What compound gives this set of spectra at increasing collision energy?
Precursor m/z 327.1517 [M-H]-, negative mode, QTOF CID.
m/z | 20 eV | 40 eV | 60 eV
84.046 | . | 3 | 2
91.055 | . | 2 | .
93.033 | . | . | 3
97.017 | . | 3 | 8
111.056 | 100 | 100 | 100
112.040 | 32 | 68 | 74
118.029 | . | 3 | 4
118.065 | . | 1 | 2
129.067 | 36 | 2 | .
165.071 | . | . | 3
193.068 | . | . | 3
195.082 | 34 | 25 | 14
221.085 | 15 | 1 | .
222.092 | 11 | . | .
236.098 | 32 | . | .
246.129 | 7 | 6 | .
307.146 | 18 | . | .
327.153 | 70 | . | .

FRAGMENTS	307.146 C19H19N2O2-, 236.098 C12H13FN2O2-, 222.092 C15H12NO-, 221.085 C15H11NO-, 129.067 C5H9N2O2-, 112.040 C5H6NO2-, 111.056 C5H7N2O-
FORMULA	C19H21FN2O2
SMILES	CC(CC(N)=O)C(=O)NC(Cc1ccccc1)c1ccccc1F
